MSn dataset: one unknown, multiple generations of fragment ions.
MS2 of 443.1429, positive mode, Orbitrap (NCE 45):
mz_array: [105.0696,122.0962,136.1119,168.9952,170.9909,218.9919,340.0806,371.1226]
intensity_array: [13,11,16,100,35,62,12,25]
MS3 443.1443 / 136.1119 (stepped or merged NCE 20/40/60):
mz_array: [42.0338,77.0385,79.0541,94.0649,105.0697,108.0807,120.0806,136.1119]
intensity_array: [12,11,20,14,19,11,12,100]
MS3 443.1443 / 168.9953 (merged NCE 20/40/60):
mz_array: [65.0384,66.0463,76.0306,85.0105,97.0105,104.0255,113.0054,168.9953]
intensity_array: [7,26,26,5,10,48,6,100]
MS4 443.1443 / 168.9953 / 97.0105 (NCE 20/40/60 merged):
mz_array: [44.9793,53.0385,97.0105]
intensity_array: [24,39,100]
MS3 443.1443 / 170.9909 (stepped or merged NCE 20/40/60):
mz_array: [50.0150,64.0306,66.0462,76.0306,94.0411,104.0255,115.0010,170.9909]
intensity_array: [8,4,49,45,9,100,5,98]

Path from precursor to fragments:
C20H25F2N2O5S+, minus C11H11F2NO5S gives C9H14N+
C20H25F2N2O5S+, minus C13H20F2N2O2 gives C7H5O3S+, minus C2O3 gives C5H5S+
C20H25F2N2O5S+, minus C13H21FN2O3 gives C7H4FO2S+
- Precursor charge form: [M+H]+
- Formula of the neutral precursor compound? C20H24F2N2O5S
- SMILES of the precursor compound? CC1OC2(CC3CCC(C2)N3C(=O)c2ccccc2S(=O)(=O)C(F)F)CN(C)C1=O
